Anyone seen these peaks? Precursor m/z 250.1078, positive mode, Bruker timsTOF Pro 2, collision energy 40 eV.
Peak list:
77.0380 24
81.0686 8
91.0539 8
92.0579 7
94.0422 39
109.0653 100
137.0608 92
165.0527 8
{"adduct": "[M+H]+", "formula": "C13H15NO4", "groups": "carboxylic acid, amide, methoxy, benzene ring", "smiles": "COc1ccc(C(NC(=O)C2CC2)C(=O)O)cc1"}
